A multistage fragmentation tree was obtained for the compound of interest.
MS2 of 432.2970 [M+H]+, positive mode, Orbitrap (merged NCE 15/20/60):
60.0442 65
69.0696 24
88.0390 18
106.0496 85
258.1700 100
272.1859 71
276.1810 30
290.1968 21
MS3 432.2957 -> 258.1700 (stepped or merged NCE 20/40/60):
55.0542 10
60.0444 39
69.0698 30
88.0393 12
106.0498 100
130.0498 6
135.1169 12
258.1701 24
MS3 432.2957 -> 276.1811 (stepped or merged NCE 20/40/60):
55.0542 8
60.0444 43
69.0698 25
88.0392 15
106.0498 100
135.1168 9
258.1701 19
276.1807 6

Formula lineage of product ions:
C22H42NO7+ -(C9H18O3)-> C13H24NO4+
C22H42NO7+ -(C9H16O2)-> C13H26NO5+
- Formula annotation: C22H41NO7
- Canonical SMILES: CCC(C)CCC(O)CC(=O)OC(CCCCC(C)C)CC(=O)NC(CO)C(=O)O
